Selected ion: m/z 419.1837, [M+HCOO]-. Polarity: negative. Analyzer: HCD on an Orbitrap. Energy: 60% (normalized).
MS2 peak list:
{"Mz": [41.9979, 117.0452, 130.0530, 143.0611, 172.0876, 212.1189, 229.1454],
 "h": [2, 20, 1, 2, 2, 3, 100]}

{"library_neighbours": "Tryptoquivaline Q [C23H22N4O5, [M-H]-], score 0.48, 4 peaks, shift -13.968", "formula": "C21H22N6O", "precursor_ion": "C22H23N6O3-", "rdbe": "14", "class": "Benzene and substituted derivatives / N-phenylureas", "groups": "tertiary amine, nitrile, urea, benzene ring, piperidine, imidazole", "name": "Glasdegib", "smiles": "CN1CCC(NC(=O)Nc2ccc(C#N)cc2)CC1c1nc2ccccc2[nH]1"}
